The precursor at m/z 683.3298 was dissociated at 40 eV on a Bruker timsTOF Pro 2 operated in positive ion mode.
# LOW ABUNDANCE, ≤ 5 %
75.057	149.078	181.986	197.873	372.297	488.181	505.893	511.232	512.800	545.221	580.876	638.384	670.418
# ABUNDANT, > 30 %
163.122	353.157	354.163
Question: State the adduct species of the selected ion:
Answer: [2M+Na]+
Question: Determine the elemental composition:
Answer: C17H22N4O3
Question: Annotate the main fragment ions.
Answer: 181.986 C8HNNaO3+
Question: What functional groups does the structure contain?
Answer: tertiary amine, urea, pyrrolidine, furan
Question: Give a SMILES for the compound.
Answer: Cc1occc1-c1cc(NC(=O)N2CCC3CCC(C2)N3C)no1
